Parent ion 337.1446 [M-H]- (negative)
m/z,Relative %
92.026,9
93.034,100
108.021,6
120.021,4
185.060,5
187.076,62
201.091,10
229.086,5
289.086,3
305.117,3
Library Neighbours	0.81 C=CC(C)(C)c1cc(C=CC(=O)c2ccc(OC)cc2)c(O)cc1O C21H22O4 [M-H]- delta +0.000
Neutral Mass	338.1518
Candidate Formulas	C21H22O4 (+0.2 ppm), C8H21F3N6O5 (-2.0 ppm), C14H28ClN2O3P (-2.2 ppm); 26 CHNOPSFCl formulas within 5 ppm
Formula	C21H22O4
Fragments	201.091 C13H13O2-, 187.076 C12H11O2-, 93.034 C6H5O-
Np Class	Shikimates and Phenylpropanoids / Flavonoids
Smiles	C=C(C)C(C)c1cc(C=CC(=O)c2ccc(O)cc2)c(OC)cc1O
Name	Licochalcone E
Instrument	Orbitrap ID-X
Collision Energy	NCE 60%
